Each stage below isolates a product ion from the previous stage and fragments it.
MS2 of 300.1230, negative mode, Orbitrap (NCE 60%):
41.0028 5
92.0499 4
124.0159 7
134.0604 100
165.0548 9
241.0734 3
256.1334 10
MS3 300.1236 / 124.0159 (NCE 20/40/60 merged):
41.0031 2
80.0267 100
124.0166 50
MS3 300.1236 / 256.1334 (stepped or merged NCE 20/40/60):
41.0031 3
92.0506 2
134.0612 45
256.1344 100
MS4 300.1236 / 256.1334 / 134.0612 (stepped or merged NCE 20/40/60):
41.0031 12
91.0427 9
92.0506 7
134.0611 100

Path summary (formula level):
C17H18NO4-, minus CO2 gives C16H18NO2-, minus C8H10O gives C8H8NO-
adduct	[M-H]-
formula	C17H19NO4
smiles	CC(=O)c1cccc(NC(=O)C2C3CCC(C3)C2C(=O)O)c1
